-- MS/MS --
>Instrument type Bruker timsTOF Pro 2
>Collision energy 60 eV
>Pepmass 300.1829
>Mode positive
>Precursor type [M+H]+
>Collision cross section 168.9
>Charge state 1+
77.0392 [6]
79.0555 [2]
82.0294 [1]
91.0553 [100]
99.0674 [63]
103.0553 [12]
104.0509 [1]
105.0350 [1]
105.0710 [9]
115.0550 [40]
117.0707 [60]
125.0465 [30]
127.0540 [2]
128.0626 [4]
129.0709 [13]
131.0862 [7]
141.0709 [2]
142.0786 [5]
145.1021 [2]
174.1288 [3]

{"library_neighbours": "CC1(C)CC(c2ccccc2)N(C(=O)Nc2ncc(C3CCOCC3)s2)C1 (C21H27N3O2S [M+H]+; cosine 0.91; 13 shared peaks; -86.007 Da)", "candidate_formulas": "C15H26ClN3O (-2.7 ppm), C16H21N5O (+3.4 ppm), C8H25N7O3S (+5.6 ppm), C13H25N5OS (-7.9 ppm), C13H27F2NO2S (+8.6 ppm); 15 CHNOPSFCl formulas within 10 ppm", "formula": "C16H21N5O", "fragments": "129.0709 C10H9+; 125.0465 C4H5N4O+; 117.0707 C9H9+; 115.0550 C9H7+; 105.0710 C8H9+; 103.0553 C8H7+; 99.0674 C3H7N4+; 91.0553 C7H7+", "smiles": "O=C(Nc1ncnn1C)N1CC(C)(C)CC1c1ccccc1"}
